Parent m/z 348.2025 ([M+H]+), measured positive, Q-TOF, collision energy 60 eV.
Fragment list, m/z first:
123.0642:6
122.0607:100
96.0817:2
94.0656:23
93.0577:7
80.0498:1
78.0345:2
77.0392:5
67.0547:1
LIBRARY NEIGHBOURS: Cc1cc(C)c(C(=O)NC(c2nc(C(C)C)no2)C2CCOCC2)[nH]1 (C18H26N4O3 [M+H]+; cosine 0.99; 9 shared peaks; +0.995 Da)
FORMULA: C17H25N5O3
PRECURSOR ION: C17H26N5O3+
FRAGMENTS: 122.0607 C7H8NO+, 94.0656 C6H8N+, 93.0577 C6H7N+, 77.0392 C6H5+
GROUPS: amide; alcohol
SMILES: Cc1ccn(C)c1C(=O)NCC1CC(c2nn(C)c(=O)n2C)CC1O
